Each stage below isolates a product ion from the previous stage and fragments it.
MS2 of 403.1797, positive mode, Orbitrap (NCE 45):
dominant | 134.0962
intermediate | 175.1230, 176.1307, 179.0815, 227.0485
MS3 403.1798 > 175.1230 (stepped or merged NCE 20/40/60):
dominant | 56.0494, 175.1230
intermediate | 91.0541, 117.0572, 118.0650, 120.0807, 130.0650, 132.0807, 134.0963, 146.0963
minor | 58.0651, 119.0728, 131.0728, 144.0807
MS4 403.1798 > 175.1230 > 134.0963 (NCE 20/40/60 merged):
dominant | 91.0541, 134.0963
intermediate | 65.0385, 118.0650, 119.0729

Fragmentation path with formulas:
C20H27N4O3S+ -(C9H12N2O3S)-> C11H15N2+ -(C2H3N)-> C9H12N+
adduct: [M+H]+
formula: C20H26N4O3S
smiles: c1cccc(C)c1N1CCN(S(=O)(=O)c2cc3n(c2)CCCN(C)C3=O)CC1
name: 2-METHYL-8-{[4-(2-METHYLPHENYL)PIPERAZIN-1-YL]SULFONYL}-1H,2H,3H,4H,5H-PYRROLO[1,2-A][1,4]DIAZEPIN-1-ONE
